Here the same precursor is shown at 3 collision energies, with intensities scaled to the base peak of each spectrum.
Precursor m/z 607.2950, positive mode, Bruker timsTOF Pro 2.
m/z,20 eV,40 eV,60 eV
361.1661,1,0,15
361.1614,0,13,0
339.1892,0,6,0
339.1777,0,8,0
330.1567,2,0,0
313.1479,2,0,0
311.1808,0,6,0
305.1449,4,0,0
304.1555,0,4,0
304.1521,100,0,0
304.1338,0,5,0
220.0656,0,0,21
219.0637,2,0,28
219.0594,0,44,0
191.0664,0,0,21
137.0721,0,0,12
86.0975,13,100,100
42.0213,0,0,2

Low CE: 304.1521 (C13H18N7O2+) most intense. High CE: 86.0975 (C5H12N+) most intense.
ADDUCT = [2M+H]+
FRAGMENTS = 304.1521 C13H18N7O2+; 137.0721 C7H9N2O+; 86.0975 C5H12N+
FORMULA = C13H17N7O2
SMILES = CC(C)(C)C(NCc1ccon1)c1nc(-c2nnc[nH]2)no1
